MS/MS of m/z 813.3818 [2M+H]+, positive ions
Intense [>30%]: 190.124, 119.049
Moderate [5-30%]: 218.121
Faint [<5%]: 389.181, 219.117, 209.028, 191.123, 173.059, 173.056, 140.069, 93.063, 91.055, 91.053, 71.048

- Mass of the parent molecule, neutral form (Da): 406.1868
- Which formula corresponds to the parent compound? C22H25F3N2O2
- Assign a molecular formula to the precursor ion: C44H51F6N4O4+
- Which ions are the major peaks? 119.049 C8H7O+
- Candidate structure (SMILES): Cc1ccccc1C(=O)NC(C(=O)NC(C)c1ccc(C(F)(F)F)cc1)C(C)C
- MS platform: Bruker timsTOF Pro 2
- CE: 60 eV
- CCS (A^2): 264.9
